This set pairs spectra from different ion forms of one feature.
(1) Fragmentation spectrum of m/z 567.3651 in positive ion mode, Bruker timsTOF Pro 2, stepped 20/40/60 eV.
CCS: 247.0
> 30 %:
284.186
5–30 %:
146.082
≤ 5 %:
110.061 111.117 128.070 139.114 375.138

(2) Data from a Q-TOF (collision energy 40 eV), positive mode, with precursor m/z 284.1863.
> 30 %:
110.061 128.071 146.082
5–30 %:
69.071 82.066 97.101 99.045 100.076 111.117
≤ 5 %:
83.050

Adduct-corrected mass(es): 283.1789 from 567.3651 as [2M+H]+; 283.1790 from 284.1863 as [M+H]+.
1. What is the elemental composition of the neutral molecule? C15H25NO4
2. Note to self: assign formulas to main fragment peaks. from the [M+H]+ precursor, 146.082 C6H12NO3+, 128.071 C6H10NO2+, 110.061 C6H8NO+, 99.045 C5H7O2+, 82.066 C5H8N+
3. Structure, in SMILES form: OC(=O)C1(O)CCN(C(=O)CC2CCCCCC2)CC1
